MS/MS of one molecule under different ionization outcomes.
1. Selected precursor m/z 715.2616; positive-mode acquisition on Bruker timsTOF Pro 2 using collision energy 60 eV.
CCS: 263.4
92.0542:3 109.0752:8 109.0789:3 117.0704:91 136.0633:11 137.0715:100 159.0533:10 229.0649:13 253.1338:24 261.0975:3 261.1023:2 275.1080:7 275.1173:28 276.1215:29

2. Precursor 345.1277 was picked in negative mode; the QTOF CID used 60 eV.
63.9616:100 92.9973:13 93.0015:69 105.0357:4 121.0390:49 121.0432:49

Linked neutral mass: 346.1362 from 715.2616 as [2M+Na]+, 346.1350 from 345.1277 as [M-H]-
Give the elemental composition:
C18H22N2O3S
Fragment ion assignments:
from the [M-H]- precursor, 105.0357 C7H5O-; 93.0015 C2H5O2S-; 63.9616 O2S-
Proposed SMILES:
C1(Nc2ccc(NS(=O)(=O)CC)c(OC)c2)CCc2ccccc21
